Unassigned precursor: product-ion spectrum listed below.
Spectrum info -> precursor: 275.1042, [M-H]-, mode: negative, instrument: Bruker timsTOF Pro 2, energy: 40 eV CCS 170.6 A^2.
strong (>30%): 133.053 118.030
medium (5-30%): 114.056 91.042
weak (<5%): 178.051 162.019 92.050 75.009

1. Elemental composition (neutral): C14H16N2O4
2. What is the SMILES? CC(=O)Nc1ccc(C(=O)OCC(=O)NC2CC2)cc1
3. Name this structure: (cyclopropylcarbamoyl)methyl 4-acetamidobenzoate
